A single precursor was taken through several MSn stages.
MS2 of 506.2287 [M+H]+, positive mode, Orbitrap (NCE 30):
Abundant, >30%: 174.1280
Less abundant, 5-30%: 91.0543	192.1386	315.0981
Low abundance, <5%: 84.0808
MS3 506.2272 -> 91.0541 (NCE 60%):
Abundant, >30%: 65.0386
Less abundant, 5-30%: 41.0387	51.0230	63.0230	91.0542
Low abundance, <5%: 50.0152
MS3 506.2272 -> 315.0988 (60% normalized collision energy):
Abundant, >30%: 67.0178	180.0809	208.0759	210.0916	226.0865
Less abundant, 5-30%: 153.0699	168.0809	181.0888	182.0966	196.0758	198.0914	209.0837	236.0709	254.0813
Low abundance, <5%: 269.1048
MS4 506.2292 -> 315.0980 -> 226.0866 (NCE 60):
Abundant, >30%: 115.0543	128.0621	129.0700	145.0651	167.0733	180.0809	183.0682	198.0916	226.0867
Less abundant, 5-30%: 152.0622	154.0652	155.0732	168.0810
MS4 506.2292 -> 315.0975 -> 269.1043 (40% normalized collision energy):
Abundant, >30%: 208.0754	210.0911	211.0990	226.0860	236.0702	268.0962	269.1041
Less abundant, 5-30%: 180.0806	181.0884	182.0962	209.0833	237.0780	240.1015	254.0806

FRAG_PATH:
C28H32N3O6+ -(C21H25N3O6)-> C7H7+
C28H32N3O6+ -(C12H17NO)-> C16H15N2O5+ -(C2H3NO3)-> C14H12NO2+
C28H32N3O6+ -(C12H17NO)-> C16H15N2O5+ -(NO2)-> C16H15NO3+
Neutral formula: C28H31N3O6
Structure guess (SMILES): COC(=O)C1=C(C)NC(C)=C(C(=O)OC2CCCN(Cc3ccccc3)C2)C1c1cccc([N+](=O)[O-])c1
Identified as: Benidipine
